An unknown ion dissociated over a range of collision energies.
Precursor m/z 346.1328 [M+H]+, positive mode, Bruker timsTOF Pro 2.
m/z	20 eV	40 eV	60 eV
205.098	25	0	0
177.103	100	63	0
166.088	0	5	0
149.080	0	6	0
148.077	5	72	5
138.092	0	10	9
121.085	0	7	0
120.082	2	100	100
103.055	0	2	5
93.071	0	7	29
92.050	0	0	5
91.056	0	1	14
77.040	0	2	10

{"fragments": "148.077 C9H10NO+; 120.082 C8H10N+; 93.071 C7H9+; 91.056 C7H7+", "formula": "C18H20ClN3O2", "smiles": "Cc1ccc(NC(=O)CNC(=O)c2ccc(C(C)C)cn2)c(Cl)c1", "name": "N-(2-chloro-4-methylphenyl)-2-{[5-(propan-2-yl)pyridin-2-yl]formamido}acetamide"}
